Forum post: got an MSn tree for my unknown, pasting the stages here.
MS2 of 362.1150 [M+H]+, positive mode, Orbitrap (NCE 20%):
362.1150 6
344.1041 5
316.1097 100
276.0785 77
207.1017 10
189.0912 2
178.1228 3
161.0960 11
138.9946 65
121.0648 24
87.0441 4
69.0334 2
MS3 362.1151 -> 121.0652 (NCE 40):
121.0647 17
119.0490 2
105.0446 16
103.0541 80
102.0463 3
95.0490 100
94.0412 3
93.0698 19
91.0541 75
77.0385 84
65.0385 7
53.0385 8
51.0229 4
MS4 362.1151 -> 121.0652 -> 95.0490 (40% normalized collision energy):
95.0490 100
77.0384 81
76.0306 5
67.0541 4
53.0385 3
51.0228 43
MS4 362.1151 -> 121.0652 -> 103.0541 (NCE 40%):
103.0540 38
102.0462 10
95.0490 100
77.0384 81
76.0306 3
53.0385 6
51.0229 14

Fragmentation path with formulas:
C19H21ClNO4+ -(C11H12ClNO3)-> C8H9O+ -(C2H2)-> C6H7O+
C19H21ClNO4+ -(C11H12ClNO3)-> C8H9O+ -(H2O)-> C8H7+
Formula: C19H20ClNO4
Class: Benzenoids > Benzene and substituted derivatives > Phenoxyacetic acid derivatives
Name: bezafibrate
Smiles: CC(C)(Oc1ccc(CCNC(=O)c2ccc(Cl)cc2)cc1)C(=O)O
